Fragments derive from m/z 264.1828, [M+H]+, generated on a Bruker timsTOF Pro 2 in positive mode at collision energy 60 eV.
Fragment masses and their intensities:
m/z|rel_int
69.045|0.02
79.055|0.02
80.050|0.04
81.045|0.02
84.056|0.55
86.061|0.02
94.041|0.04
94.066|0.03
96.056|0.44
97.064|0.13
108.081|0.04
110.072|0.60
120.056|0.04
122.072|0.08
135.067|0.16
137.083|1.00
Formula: C13H21N5O
Smiles: CNC(=O)C1Cn2c(C)nnc2CN1CC=C(C)C
